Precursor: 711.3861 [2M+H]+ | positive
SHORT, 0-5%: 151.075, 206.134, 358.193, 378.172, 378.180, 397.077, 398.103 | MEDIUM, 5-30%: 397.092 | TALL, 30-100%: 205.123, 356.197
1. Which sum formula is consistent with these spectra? C20H25N3O3
2. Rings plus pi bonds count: 10
3. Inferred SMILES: COc1ccc(C2(C(=O)N3CCc4[nH]ncc4C3)CCCC2)cc1OC
4. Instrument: Bruker timsTOF Pro 2
5. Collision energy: 40 eV
6. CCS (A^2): 258.0
